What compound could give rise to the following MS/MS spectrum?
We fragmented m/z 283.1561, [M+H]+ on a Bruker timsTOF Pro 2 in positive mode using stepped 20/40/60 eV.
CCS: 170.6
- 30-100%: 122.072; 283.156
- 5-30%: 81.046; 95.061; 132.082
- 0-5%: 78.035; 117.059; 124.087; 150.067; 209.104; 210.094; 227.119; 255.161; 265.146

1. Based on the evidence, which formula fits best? C16H18N4O
2. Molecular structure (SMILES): c1c(C)nc(NC)nc1C(=O)N1CCc2cccc(C)c21
